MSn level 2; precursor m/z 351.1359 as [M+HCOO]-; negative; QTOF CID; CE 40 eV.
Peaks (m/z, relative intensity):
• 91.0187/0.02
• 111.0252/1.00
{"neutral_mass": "306.1380", "formula": "C16H19FN2O3", "fragments": "111.0252 C6H4FO-", "groups": "amide, benzene ring, aryl fluoride", "smiles": "N(CC(CC)Oc1cccc(F)c1)C(=O)Cc1cc(C)on1"}
